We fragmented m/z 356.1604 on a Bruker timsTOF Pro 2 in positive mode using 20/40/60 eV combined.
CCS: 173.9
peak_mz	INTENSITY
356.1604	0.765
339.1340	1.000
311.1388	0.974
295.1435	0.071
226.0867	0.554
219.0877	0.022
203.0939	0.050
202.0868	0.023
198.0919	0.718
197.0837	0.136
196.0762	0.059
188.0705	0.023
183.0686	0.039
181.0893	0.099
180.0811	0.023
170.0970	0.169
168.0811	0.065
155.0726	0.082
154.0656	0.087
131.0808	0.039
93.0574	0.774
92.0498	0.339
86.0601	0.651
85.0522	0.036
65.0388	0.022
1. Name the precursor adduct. [M+H]+
2. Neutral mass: 355.1532
3. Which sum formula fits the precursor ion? C19H22N3O4+
4. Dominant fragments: 339.1340 C19H19N2O4+; 311.1388 C18H19N2O3+; 226.0867 C14H12NO2+; 198.0919 C13H12NO+; 170.0970 C12H12N+; 93.0574 C6H7N+; 92.0498 C6H6N+; 86.0601 C4H8NO+
5. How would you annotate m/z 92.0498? C6H6N+
6. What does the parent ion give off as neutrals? H3N (ammonia) to 339.1340, CH3NO (formamide (or NH3 + CO)) to 311.1388
7. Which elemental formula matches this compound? C19H21N3O4
8. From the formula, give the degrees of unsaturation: 11
9. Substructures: amide; benzene ring; pyridine; morpholine
10. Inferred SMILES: NC(=O)C1COCCN1C(=O)Cc1cccc(OCc2cccnc2)c1
